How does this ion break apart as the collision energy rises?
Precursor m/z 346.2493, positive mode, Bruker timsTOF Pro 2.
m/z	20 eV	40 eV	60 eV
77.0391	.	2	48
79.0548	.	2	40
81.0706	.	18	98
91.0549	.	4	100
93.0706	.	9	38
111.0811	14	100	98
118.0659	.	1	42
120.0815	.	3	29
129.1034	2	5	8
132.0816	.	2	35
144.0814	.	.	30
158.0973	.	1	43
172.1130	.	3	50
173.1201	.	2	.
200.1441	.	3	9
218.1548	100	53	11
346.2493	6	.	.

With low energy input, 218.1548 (C14H20NO+) is the prominent product ion; with high energy input, 91.0549 (C7H7+) is.
Which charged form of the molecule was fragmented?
[M+H]+
Write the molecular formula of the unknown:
C20H31N3O2
Deduced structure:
CC1(CNc2ccccc2CN2CCCC(C(N)=O)C2)CCOCC1
Title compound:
1-[(2-{[(4-methyloxan-4-yl)methyl]amino}phenyl)methyl]piperidine-3-carboxamide
